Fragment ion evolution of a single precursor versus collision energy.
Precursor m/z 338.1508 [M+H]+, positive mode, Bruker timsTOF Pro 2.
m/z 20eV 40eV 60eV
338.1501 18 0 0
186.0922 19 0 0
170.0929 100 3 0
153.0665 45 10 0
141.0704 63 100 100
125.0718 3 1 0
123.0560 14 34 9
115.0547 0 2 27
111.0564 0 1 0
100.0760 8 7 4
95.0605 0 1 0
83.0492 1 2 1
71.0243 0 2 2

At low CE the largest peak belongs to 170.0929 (C7H12N3O2+); by high CE, 141.0704 (C11H9+) is largest.
- Which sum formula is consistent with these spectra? C19H19N3O3
- Translate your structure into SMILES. O=C(Cc1ccc2ccccc2c1)NC1(c2ncon2)CCOCC1
